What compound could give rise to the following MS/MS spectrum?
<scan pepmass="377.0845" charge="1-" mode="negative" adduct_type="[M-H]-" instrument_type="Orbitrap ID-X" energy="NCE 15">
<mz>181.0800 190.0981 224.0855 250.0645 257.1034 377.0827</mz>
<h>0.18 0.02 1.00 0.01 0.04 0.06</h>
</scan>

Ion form [M-H]-; neutral M computed as 377.0845 + 1.0073 = 378.0918.
Mass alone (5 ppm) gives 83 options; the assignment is C17H19ClN4O2S, error +0.1 ppm, RDBE 10.
Product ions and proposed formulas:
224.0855 C10H14N3OS-, loss of C7H4ClNO
181.0800 C9H13N2S-, loss of C8H5ClN2O2
Record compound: PROTO-1 [C17H19ClN4O2S] CCN1CCc2c(sc(NC(=O)Nc3ccc(Cl)cc3)c2C(N)=O)C1
